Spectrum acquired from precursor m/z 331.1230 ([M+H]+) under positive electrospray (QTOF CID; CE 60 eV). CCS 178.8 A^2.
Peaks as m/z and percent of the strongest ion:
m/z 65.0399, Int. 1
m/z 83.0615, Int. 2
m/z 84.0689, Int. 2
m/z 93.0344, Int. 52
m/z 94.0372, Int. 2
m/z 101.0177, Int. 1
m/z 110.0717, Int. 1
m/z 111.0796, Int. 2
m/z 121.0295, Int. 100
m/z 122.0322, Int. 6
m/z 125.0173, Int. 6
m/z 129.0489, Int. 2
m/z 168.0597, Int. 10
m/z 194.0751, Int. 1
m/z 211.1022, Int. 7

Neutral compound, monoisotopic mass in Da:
330.1150
What's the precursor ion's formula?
C16H19N4O2S+
Annotate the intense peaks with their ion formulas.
211.1022 C9H15N4S+, 168.0597 C7H10N3S+, 125.0173 C5H5N2S+, 121.0295 C7H5O2+, 93.0344 C6H5O+
m/z 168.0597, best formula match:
C7H10N3S+
Fragment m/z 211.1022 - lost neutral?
C7H4O2
Candidate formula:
C16H18N4O2S
Equivalents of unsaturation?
10
Does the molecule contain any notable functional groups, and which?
amide, phenol, aniline nitrogen, benzene ring, piperazine
Structure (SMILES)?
O=C(c1ccc(O)cc1)N1CCN(c2nnc(C3CC3)s2)CC1
Substance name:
4-[4-(5-cyclopropyl-1,3,4-thiadiazol-2-yl)piperazine-1-carbonyl]phenol
